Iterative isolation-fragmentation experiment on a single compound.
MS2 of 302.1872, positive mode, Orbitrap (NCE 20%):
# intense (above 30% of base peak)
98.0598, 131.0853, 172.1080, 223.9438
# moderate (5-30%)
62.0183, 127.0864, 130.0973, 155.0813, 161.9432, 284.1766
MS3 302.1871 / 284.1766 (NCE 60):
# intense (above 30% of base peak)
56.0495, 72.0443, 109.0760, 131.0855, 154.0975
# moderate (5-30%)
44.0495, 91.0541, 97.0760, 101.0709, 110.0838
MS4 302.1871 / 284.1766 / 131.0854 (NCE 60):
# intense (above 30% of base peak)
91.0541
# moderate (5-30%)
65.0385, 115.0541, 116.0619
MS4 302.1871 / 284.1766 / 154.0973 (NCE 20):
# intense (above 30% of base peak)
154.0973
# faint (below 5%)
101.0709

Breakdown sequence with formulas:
C17H24N3O2+, minus H2O gives C17H22N3O+, minus C7H11N3O gives C10H11+
C17H24N3O2+, minus H2O gives C17H22N3O+, minus C10H10 gives C7H12N3O+
{"adduct": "[M+H]+", "formula": "C17H23N3O2", "smiles": "O=C(CN1CCNC(=O)CC1)NC1CCCc2ccccc21"}
